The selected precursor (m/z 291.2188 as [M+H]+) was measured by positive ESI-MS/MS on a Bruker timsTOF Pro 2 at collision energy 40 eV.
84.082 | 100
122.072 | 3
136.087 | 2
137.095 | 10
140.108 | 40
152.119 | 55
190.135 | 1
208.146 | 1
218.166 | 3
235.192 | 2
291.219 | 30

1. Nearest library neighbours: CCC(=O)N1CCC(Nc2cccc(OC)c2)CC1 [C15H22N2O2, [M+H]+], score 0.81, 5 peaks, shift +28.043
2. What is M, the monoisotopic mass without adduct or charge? 290.2107
3. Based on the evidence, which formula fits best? C16H26N4O
4. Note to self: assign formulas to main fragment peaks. 152.119 C8H14N3+; 140.108 C8H14NO+; 122.072 C6H8N3+; 84.082 C5H10N+
5. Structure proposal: CCC(=O)N1CCCC(Nc2ccnc(C(C)(C)C)n2)C1
